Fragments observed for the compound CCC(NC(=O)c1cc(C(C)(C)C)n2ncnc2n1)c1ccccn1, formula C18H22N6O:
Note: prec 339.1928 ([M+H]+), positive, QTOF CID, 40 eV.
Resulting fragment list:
220.1198 12 C10H14N5O+
205.0963 3 C9H11N5O+
203.0936 3 C10H11N4O+
175.0985 11 C9H11N4+
120.0812 100 C8H10N+
92.0495 16 C6H6N+
CCS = 190.1
